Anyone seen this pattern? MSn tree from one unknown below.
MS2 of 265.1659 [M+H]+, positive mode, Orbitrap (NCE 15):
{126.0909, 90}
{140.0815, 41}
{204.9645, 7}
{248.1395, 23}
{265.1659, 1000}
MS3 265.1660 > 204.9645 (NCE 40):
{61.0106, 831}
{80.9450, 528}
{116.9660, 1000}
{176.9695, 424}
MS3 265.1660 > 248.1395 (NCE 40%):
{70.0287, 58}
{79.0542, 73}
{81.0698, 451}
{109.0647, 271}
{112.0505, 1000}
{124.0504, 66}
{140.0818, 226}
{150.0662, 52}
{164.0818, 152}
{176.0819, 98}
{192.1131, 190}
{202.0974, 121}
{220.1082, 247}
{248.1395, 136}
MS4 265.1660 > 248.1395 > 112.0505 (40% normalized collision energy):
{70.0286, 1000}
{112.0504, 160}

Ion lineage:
C13H21N4O2+ -(H3N)-> C13H18N3O2+ -(C9H12O)-> C4H6N3O+
What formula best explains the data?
C13H20N4O2
SMILES:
CCOc1ccnc(NC2CCC(C(N)=O)CC2)n1
